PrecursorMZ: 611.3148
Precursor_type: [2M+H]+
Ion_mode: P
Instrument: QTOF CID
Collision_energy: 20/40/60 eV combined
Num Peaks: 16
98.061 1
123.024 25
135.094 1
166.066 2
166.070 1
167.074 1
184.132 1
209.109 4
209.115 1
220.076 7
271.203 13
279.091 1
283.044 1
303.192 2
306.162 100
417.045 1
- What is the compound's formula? C16H20FN3O2
- Peak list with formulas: 306.162 C16H21FN3O2+; 123.024 C7H4FO+
- What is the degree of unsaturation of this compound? 8
- Can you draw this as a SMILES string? O=C1CCC(CN2CCN(C(=O)c3cccc(F)c3)CC2)N1
- Compound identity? 5-{[4-(3-fluorobenzoyl)piperazin-1-yl]methyl}pyrrolidin-2-one
